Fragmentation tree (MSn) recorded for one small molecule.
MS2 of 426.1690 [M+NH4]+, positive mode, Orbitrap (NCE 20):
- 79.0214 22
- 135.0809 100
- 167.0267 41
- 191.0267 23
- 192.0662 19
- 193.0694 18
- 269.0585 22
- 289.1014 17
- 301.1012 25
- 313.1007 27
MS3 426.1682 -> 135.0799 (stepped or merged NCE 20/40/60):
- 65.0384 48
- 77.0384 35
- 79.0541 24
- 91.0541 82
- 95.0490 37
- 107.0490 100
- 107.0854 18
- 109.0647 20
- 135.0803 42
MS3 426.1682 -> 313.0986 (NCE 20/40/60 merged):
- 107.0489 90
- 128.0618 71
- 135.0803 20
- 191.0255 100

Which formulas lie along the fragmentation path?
C21H29ClNO6+ -(C12H18ClNO5)-> C9H11O+
C21H29ClNO6+ -(C2H11NO4)-> C19H18ClO2+
FORMULA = C21H25ClO6
CLASS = Organooxygen compounds / Carbohydrates and carbohydrate conjugates
SMILES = CCOc1ccc(Cc2cc(C3OC(CO)C(O)C(O)C3O)ccc2Cl)cc1
NAME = Dapagliflozin
